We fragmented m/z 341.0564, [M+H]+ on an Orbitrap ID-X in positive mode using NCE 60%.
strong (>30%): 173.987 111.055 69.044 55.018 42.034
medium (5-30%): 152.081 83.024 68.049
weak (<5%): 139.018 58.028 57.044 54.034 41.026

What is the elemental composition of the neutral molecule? C14H14Cl2N4O2
Give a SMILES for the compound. Cc1noc(C2CN(CC(=O)Nc3ccc(Cl)c(Cl)c3)C2)n1
